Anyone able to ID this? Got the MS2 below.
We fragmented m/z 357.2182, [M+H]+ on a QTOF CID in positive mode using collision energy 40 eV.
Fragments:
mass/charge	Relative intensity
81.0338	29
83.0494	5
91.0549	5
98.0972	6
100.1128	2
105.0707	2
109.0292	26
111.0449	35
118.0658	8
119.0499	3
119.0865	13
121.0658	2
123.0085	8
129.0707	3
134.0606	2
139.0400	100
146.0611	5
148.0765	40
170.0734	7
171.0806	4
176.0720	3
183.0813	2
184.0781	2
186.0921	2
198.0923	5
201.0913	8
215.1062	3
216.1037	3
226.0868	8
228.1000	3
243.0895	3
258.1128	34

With [M+H]+ as the ion type, we get M = 357.2182 - 1.0073 = 356.2109.
Tolerance 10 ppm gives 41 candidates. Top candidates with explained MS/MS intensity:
C21H28N2O3 +2.6 ppm, 99%
C16H29ClN6O +5.0 ppm, 92%
C15H29N6O2P +5.5 ppm, 93%
Consensus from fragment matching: C21H28N2O3 (+2.6 ppm error, RDBE 9).
Proposed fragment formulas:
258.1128 C15H16NO3+, loss of C6H13N
226.0868 C14H12NO2+, loss of C7H17NO
148.0765 C9H10NO+, loss of C12H19NO2
139.0400 C7H7O3+, loss of C14H22N2
123.0085 C6H3O3+, loss of C15H26N2
118.0658 C8H8N+, loss of C13H21NO3
111.0449 C6H7O2+, loss of C15H22N2O
109.0292 C6H5O2+, loss of C15H24N2O
81.0338 C5H5O+, loss of C16H24N2O2
Which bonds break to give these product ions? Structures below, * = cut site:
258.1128 *Cc1ccc(CNC(=O)c2ccc(COC)o2)cc1
226.0868 *Cc1ccc(CNC(=O)c2ccc(C*)o2)cc1
148.0765 *Cc1ccc(CNC(*)=O)cc1
139.0400 *C(=O)c1ccc(COC)o1
Structure: N1(Cc2ccc(CNC(=O)c3ccc(COC)o3)cc2)CCCCC1C (C21H28N2O3).
